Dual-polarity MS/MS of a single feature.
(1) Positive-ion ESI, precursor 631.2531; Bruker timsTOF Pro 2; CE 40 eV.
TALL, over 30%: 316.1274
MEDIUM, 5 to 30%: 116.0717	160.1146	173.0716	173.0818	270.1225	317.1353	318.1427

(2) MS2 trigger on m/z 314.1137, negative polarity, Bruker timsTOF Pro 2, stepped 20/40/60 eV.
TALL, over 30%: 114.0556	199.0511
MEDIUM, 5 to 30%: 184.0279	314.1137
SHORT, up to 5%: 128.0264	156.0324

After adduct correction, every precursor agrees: 315.1229 from 631.2531 as [2M+H]+, 315.1210 from 314.1137 as [M-H]-.
Formula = C16H17N3O4
Fragments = from the [M-H]- precursor, 199.0511 C11H7N2O2-, 184.0279 C10H4N2O2-, 114.0556 C5H8NO2-
Smiles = n1c(CC(=O)N2CCCC2C(=O)O)c2ccccc2c(=O)n1C
Name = (2R)-1-[2-(3-methyl-4-oxo-3,4-dihydrophthalazin-1-yl)acetyl]pyrrolidine-2-carboxylic acid
